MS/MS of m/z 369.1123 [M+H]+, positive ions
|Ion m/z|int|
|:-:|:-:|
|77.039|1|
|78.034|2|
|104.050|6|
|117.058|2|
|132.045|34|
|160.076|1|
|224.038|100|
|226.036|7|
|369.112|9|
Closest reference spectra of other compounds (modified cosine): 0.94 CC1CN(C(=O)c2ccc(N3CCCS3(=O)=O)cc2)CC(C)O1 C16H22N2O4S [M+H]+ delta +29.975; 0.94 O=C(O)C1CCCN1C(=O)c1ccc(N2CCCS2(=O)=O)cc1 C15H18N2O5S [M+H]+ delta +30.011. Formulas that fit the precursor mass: C16H26ClFO2S2 (+0.9 ppm), C16H20N2O6S (+2.2 ppm), C14H25O7PS (-2.3 ppm); 135 CHNOPSFCl formulas within 10 ppm. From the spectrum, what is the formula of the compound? C16H20N2O6S. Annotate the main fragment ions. 224.038 C10H10NO3S+, 132.045 C8H6NO+, 104.050 C7H6N+. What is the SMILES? O=C(O)CC1CN(C(=O)c2ccc(N3CCCS3(=O)=O)cc2)CCO1. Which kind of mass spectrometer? Bruker timsTOF Pro 2. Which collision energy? 20/40/60 eV combined. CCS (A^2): 187.1.
